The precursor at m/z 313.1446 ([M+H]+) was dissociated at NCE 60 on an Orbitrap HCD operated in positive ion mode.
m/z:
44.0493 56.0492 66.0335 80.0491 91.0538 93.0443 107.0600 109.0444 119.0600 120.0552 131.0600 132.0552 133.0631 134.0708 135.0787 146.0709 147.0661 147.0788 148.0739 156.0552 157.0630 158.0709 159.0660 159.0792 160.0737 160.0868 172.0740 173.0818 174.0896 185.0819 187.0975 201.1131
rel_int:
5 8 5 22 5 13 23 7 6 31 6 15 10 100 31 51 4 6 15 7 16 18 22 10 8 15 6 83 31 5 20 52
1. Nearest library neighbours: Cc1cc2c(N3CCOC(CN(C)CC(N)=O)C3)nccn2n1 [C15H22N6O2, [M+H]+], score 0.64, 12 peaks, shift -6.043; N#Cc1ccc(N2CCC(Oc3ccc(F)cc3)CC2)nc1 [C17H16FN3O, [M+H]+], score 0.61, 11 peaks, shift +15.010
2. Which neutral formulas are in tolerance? C12H20N6O2S (+1.5 ppm), C13H22F2O6 (-3.6 ppm), C9H18F6N4O (-3.7 ppm), C17H17FN4O (-4.2 ppm); 19 CHNOPSFCl formulas within 5 ppm
3. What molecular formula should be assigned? C17H17FN4O
4. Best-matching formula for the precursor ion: C17H18FN4O+
5. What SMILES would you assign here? Fc1ccc(OCCNc2nccn3nc(C4CC4)cc23)cc1
